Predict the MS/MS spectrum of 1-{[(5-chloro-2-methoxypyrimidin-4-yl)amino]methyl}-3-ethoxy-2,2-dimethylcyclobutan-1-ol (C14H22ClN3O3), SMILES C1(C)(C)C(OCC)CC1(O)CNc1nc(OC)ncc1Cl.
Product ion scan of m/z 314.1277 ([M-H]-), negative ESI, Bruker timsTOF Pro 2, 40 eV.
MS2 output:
abundant (> 30 %) | 158.0122 [C5H5ClN3O-], 199.0156
less abundant (5–30 %) | 148.0142 [C6H2N3O2-], 107.0125, 182.9843, 268.0856 [C12H15ClN3O2-]
low abundance (≤ 5 %) | 190.0598, 163.0384, 202.0609, 149.0236, 142.9880, 217.0835, 122.0354 [C5H4N3O-]
Ion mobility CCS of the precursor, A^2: 177.0
